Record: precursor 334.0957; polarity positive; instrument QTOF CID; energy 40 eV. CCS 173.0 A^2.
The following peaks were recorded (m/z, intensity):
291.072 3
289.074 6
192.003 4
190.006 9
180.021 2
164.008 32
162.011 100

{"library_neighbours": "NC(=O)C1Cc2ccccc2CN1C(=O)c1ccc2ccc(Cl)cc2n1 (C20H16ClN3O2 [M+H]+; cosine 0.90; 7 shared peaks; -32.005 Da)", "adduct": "[M+H]+", "formula": "C16H16ClN3O3", "precursor_ion": "C16H17ClN3O3+", "fragments": "289.074 C15H14ClN2O2+; 190.006 C10H5ClNO+; 162.011 C9H5ClN+", "neutral_losses": "CH3NO (formamide (or NH3 + CO)) to 289.074", "groups": "amide; methoxy; benzene ring; pyridine; pyrrolidine; aryl chloride", "smiles": "COC1CC(C(N)=O)N(C(=O)c2ccc3ccc(Cl)cc3n2)C1"}
